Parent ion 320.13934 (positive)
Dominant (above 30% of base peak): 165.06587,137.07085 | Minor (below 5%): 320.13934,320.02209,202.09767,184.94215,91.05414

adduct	[M+H]+
formula	C16H18FN3O3
smiles	Cc1ccc(=O)n(C(C)C(=O)NCCOc2ccc(F)cc2)n1
instrument	Orbitrap ID-X
collision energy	NCE 20%
